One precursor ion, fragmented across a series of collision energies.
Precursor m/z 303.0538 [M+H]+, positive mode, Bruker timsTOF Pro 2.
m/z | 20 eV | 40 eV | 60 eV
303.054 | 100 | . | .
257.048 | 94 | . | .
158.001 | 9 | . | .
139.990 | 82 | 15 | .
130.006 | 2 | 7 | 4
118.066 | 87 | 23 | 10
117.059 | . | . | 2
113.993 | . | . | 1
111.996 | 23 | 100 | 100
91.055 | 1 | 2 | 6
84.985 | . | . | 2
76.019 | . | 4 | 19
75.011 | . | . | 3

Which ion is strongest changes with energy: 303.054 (C15H12ClN2O3+) at the low end, 111.996 (C5H3ClN+) at the high end.
Q: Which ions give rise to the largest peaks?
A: 257.048 C14H10ClN2O+; 139.990 C6H3ClNO+; 118.066 C8H8N+; 111.996 C5H3ClN+; 76.019 C5H2N+
Q: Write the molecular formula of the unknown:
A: C15H11ClN2O3
Q: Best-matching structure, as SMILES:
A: O=C(O)C1CN(C(=O)c2ccc(Cl)cn2)c2ccccc21
